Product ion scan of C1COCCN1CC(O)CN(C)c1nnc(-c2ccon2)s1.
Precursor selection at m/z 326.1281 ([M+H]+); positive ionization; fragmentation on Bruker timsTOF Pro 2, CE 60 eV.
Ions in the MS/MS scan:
MAJOR [over 30%]:
95.025	100.076 [C5H10NO+]	151.992 [C5H2N3OS+]	94.017	122.036
MODERATE [5 to 30%]:
195.034 [C7H7N4OS+]	96.986 [C3HN2S+]	167.039 [C6H7N4S+]	70.066 [C4H8N+]	71.991	239.061 [C9H11N4O2S+]	197.050 [C7H9N4OS+]	126.092 [C7H12NO+]	128.029 [C4H6N3S+]	153.024 [C5H5N4S+]	67.030
